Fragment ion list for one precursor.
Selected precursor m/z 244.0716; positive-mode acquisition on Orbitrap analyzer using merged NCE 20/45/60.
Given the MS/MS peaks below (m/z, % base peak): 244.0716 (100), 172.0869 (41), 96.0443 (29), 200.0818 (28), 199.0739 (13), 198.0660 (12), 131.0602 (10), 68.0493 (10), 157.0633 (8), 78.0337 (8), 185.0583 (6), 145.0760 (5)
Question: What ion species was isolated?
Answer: [M+H]+
Question: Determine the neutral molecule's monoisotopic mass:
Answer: 243.0644
Question: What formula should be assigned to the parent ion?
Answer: C12H10N3O3+
Question: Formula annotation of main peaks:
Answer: 200.0818 C11H10N3O+; 199.0739 C11H9N3O+; 172.0869 C10H10N3+
Question: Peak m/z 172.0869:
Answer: C10H10N3+
Question: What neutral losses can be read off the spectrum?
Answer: CO2 (carbon dioxide) to 200.0818
Question: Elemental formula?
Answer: C12H9N3O3
Question: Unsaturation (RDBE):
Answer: 10
Question: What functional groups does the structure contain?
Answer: carboxylic acid; pyridine; pyrimidine
Question: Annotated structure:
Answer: c1ccn2c(=O)c3cc(C(=O)O)n(C)c3nc2c1
